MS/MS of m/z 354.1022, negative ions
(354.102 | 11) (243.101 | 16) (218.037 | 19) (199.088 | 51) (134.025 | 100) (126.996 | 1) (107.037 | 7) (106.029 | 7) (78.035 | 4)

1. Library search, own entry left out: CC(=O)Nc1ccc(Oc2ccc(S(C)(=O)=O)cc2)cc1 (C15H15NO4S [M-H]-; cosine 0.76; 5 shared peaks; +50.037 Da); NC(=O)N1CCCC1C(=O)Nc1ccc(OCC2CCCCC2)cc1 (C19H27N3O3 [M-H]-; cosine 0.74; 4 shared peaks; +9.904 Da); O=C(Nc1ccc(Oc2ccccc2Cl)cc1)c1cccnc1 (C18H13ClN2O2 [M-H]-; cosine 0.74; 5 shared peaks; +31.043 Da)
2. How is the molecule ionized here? [M-H]-
3. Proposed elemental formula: C19H18ClN3O2
4. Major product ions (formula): 243.101 C13H13N3O2-; 218.037 C12H9ClNO-; 199.088 C12H11N2O-; 134.025 C7H4NO2-; 106.029 C6H4NO-
5. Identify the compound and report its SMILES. Cn1cc(CCC(=O)Nc2ccc(Oc3ccccc3Cl)cc2)cn1
6. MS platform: Bruker timsTOF Pro 2
7. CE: 40 eV
8. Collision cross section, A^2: 194.3
